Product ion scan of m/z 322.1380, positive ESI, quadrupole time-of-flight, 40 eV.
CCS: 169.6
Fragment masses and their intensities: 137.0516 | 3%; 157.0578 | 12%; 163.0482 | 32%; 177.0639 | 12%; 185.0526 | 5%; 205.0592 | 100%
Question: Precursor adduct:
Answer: [M+H]+
Question: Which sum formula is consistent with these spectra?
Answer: C13H18F3N3O3
Question: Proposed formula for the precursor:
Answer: C13H19F3N3O3+
Question: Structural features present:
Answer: carboxylic acid, amide, imidazole, trifluoromethyl
Question: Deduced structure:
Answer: C(C)CC(NC(=O)CC(c1nccn1C)C(F)(F)F)C(=O)O
